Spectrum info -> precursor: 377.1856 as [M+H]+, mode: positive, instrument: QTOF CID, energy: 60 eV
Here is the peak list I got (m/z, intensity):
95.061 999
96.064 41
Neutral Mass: 376.1778
Candidate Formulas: C19H28F3O2P (+1.1 ppm), C18H25ClN6O (+1.3 ppm), C18H24N4O5 (+9.7 ppm); 80 CHNOPSFCl formulas within 10 ppm
Formula: C18H25ClN6O
Fragments: 95.061 C5H7N2+
Smiles: CN(C)C(=O)c1cnc(N2CCCN(Cc3cnn(C)c3)CC2)c(Cl)c1
